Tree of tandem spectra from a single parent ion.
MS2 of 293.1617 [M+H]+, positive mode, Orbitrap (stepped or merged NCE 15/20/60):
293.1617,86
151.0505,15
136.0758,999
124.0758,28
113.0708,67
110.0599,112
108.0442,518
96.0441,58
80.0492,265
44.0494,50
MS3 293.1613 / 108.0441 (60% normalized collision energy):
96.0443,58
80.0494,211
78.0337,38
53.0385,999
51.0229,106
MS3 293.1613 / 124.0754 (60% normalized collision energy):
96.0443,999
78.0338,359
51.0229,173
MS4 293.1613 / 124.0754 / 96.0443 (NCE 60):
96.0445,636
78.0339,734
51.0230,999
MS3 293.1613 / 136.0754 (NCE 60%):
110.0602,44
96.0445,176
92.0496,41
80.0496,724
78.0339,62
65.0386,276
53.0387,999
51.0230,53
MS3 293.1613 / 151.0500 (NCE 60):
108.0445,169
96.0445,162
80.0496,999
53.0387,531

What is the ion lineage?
C14H21N4O3+, minus C8H15N3O2 gives C6H6NO+
C14H21N4O3+, minus C7H11N3O2 gives C7H10NO+, minus C2H4 gives C5H6NO+
C14H21N4O3+, minus C6H11N3O2 gives C8H10NO+
C14H21N4O3+, minus C7H14N2O gives C7H7N2O2+
formula	C14H20N4O3
smiles	CCOc1ncccc1CNC(=O)N1CCNC(=O)C1C
